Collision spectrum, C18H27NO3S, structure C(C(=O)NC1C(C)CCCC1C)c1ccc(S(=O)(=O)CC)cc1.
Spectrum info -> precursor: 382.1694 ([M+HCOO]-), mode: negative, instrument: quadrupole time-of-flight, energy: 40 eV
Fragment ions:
336.166; 16%
183.049; 100%
154.009; 92%
CCS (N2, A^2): 194.3
